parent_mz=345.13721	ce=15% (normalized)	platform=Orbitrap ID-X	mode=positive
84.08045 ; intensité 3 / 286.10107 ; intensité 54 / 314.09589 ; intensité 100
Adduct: [M+H]+
Neutral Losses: CH5N (methylamine) to 314.09589
Formula: C17H20N4O2S
Smiles: CNC(=O)C1CCCCN1C(=O)Cc1csc(-c2cccnc2)n1
